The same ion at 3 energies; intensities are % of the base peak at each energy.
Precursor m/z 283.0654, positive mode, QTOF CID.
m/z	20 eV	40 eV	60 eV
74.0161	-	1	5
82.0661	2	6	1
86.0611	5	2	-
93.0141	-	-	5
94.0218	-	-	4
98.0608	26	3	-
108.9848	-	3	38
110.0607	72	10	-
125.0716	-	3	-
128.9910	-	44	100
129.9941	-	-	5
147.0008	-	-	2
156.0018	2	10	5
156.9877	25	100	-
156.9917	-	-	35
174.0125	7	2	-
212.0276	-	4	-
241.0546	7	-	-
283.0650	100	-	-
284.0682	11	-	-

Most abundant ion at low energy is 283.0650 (C13H13ClFN2O2+); at high energy it is 128.9910 (C6H3ClF+).
Question: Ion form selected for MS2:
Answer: [M+H]+
Question: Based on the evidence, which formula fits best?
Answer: C13H12ClFN2O2
Question: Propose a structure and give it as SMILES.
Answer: Cc1noc(C)c1CNC(=O)c1ccc(Cl)c(F)c1
